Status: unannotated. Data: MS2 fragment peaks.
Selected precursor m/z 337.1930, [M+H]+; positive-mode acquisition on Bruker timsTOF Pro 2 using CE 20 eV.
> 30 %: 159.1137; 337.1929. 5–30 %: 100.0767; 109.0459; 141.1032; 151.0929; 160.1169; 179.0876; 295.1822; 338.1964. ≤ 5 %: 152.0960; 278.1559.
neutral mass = 336.1849
fragments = 295.1822 C16H24FN2O2+, 179.0876 C11H12FO+, 159.1137 C7H15N2O2+, 151.0929 C10H12F+, 141.1032 C7H13N2O+, 109.0459 C7H6F+, 100.0767 C5H10NO+
neutral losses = C2H2O (ketene) to 295.1822
diagnostic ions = 109.0459 = fluorobenzyl; 100.0767 = methylene-morpholinium
formula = C18H25FN2O3
smiles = CC(=O)NCC1CN(C(=O)C(C)CCc2ccccc2F)CCO1
